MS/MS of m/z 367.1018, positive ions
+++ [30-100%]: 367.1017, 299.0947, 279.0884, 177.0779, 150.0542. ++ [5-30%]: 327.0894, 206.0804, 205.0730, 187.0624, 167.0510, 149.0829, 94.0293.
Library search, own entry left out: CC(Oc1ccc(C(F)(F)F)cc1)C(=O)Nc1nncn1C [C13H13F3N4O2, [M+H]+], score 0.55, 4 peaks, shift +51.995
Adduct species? [M+H]+
Neutral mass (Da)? 366.0940
Provide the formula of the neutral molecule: C16H13F3N4O3
Structure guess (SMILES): CC(Oc1ccccc1C(F)(F)F)C(=O)Nc1nnc(-c2ccoc2)[nH]1
Instrument: Bruker timsTOF Pro 2
Energy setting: 20/40/60 eV combined
CCS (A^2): 181.3
